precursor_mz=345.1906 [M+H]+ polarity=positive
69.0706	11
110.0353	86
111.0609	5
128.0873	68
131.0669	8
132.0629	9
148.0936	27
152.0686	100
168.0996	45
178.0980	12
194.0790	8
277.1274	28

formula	C16H23F3N4O
precursor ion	C16H24F3N4O+
groups	urea; pyrrolidine; pyrazole; trifluoromethyl
smiles	CC(C1CC1)n1cc(NC(=O)N2CCC(C(F)(F)F)C2(C)C)cn1
name	N-[1-(1-cyclopropylethyl)-1H-pyrazol-4-yl]-2,2-dimethyl-3-(trifluoromethyl)pyrrolidine-1-carboxamide
instrument	Bruker timsTOF Pro 2
collision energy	40 eV
ccs	186.5
